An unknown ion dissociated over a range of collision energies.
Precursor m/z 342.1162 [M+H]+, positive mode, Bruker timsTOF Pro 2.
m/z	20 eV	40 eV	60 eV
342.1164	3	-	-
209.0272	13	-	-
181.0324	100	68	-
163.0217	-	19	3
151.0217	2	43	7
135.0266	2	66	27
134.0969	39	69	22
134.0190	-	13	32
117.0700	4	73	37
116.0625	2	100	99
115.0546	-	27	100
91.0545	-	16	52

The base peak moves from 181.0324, C9H9O2S+, at the lowest energy to 115.0546, C9H7+, at the highest.
1. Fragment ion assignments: 209.0272 C10H9O3S+; 181.0324 C9H9O2S+; 163.0217 C9H7OS+; 151.0217 C8H7OS+; 135.0266 C8H7S+; 134.0969 C9H12N+; 134.0190 C8H6S+; 117.0700 C9H9+
2. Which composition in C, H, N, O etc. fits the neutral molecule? C19H19NO3S
3. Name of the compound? 1,1-dioxo-N-(1-phenylcyclopropyl)-3,4-dihydro-2H-1lambda6-benzothiopyran-4-carboxamide
4. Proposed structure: O=C(NC1(c2ccccc2)CC1)C1CCS(=O)(=O)c2ccccc21
